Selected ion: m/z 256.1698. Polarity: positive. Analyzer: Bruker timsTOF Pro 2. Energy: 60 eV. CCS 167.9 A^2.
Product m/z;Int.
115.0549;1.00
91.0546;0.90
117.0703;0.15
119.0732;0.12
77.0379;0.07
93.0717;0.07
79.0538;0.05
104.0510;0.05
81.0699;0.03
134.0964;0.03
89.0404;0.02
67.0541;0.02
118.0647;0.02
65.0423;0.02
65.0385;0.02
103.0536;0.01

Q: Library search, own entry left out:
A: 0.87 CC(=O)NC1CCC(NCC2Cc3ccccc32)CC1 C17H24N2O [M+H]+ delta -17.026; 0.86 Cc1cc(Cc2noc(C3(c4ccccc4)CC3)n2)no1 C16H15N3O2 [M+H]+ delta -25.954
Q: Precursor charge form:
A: [M+H-H2O]+
Q: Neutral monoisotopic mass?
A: 273.1729
Q: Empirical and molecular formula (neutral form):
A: C17H23NO2
Q: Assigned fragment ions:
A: 119.0732 C8H9N+, 117.0703 C9H9+, 115.0549 C9H7+, 91.0546 C7H7+, 77.0379 C6H5+
Q: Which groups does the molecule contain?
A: amide; alcohol; benzene ring
Q: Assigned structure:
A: C1(O)(CC(=O)NC2(c3ccccc3)CC2)CCCCC1
